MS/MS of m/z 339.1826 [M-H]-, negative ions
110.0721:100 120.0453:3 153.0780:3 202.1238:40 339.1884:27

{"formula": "C19H24N4O2", "precursor_ion": "C19H23N4O2-", "rdbe": "10", "smiles": "Cc1cc(NC(=O)NC2CC3(CCCC3)Oc3ccccc32)n(C)n1", "instrument": "Orbitrap ID-X", "collision_energy": "20% (normalized)"}
